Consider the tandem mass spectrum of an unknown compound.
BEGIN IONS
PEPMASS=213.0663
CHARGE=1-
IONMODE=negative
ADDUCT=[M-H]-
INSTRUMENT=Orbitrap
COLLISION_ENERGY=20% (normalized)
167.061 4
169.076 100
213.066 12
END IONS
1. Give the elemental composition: C12H10N2O2
2. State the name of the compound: 3-amino-2-phenylpyridine-4-carboxylic acid
3. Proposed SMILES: Nc1c(C(=O)O)ccnc1-c1ccccc1
